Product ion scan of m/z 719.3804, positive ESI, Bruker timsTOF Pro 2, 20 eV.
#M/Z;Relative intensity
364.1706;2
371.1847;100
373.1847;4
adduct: [2M+Na]+
neutral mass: 348.1950
formula: C21H24N4O
fragments: 371.1847 C21H24N4NaO+
